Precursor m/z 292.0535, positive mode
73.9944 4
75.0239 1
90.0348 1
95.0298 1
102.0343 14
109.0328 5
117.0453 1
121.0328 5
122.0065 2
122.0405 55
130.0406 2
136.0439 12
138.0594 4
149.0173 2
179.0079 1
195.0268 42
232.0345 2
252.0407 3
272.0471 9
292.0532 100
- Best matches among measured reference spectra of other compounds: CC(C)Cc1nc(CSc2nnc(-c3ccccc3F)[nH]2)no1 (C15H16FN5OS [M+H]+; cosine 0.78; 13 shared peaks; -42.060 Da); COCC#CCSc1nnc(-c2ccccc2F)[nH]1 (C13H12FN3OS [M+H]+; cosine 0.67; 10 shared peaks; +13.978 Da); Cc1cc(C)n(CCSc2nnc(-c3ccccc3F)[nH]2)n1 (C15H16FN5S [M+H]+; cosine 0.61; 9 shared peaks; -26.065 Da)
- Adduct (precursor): [M+H]+
- Monoisotopic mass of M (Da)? 291.0453
- Which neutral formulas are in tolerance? C14H11FNO3P (+0.6 ppm), C10H12Cl2FN5 (+2.9 ppm), C11H9F4N3S (+3.1 ppm), C10H14ClF4NS (-3.2 ppm), C13H7F6N (-7.0 ppm); 50 CHNOPSFCl formulas within 10 ppm
- Suggest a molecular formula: C11H9F4N3S
- Proposed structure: CC(Sc1nnc(-c2ccccc2F)[nH]1)C(F)(F)F
- Instrument: Bruker timsTOF Pro 2
- CE: stepped 20/40/60 eV
- CCS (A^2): 155.9
